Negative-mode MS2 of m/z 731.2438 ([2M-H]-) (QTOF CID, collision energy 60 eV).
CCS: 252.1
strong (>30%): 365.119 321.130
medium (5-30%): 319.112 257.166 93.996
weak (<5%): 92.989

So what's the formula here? C17H22N2O5S. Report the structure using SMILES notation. CNS(=O)(=O)c1cccc(C(=O)N2C(C(=O)O)CC3CCCCC32)c1.
